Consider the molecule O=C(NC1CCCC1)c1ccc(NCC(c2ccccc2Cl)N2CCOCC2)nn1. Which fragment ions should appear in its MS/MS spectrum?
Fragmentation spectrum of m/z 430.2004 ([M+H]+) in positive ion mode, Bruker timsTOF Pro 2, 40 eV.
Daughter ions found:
#Product m/z	abundance
154.043	22
224.084	64
232.064	32
258.043	32
275.070	72
343.133	999
